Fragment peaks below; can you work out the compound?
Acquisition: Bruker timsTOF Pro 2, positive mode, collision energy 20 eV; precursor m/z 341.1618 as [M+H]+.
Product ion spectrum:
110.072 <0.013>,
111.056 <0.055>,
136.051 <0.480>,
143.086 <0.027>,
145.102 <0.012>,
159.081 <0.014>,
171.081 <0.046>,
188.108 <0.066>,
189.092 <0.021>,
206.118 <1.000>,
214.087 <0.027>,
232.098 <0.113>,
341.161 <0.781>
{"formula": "C18H20N4O3", "smiles": "Cc1nnccc1NC(=O)N1CCC(c2ccccc2C(=O)O)CC1"}
